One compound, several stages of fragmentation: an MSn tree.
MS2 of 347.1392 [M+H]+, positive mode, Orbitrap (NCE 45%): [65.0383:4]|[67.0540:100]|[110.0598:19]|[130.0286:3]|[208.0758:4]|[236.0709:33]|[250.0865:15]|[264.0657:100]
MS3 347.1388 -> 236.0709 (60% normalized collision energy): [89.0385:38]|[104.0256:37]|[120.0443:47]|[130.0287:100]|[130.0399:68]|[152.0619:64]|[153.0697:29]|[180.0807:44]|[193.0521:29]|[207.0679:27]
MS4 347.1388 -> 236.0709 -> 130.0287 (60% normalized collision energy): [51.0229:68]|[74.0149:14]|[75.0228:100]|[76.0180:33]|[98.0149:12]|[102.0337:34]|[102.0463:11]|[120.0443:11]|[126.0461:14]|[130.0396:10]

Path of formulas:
C21H19N2O3+ -(C6H9NO)-> C15H10NO2+ -(C7H6O)-> C8H4NO+
1. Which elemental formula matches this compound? C21H18N2O3
2. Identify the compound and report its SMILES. Cc1cc(N2C(=O)c3ccccc3C2=O)ccc1C(=O)N1CC=CCC1
